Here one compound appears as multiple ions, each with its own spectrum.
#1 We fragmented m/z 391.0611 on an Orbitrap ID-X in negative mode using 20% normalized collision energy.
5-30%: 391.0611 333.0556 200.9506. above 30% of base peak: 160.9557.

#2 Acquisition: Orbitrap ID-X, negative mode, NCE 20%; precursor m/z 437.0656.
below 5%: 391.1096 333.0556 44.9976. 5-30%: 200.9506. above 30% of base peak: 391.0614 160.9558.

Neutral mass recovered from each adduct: 392.0684 from 391.0611 as [M-H]-; 392.0674 from 437.0656 as [M+HCOO]-.
Formula: C19H18Cl2N2O3
Fragments: from the [M+HCOO]- precursor, 391.0614 C19H17Cl2N2O3-; 333.0556 C17H15Cl2N2O-; 200.9506 C8H3Cl2O2-; 160.9558 C6H3Cl2O-
Smiles: O=C(COc1ccc(Cl)cc1Cl)Nc1cccc(N2CCCCC2=O)c1
